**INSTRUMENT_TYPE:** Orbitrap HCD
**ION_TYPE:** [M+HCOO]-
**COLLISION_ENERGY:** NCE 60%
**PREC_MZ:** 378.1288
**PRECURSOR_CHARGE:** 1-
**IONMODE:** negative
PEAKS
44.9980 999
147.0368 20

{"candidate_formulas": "C14H18F3N3O3 (+1.7 ppm), C19H21ClFNO (+3.1 ppm), C12H23F3NO4P (-3.2 ppm), C12H23N5O2S2 (+3.8 ppm), C14H21F2N3O2S (-5.0 ppm); 25 CHNOPSFCl formulas within 5 ppm", "formula": "C14H18F3N3O3", "smiles": "O=C(NCc1cccnc1OCC(F)(F)F)N1CCCC(O)C1", "name": "3-hydroxy-N-{[2-(2,2,2-trifluoroethoxy)pyridin-3-yl]methyl}piperidine-1-carboxamide"}
